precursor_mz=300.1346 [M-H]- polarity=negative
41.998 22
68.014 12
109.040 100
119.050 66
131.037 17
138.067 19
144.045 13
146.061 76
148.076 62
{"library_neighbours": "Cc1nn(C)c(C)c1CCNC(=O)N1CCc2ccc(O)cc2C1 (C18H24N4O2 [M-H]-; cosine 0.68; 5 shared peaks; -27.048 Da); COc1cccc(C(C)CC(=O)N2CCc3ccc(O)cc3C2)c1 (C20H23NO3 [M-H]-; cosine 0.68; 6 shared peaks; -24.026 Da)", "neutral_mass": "301.1426", "formula": "C16H19N3O3", "smiles": "CCc1onc(C)c1NC(=O)N1CCc2ccc(O)cc2C1", "instrument": "Orbitrap ID-X", "collision_energy": "NCE 60%"}
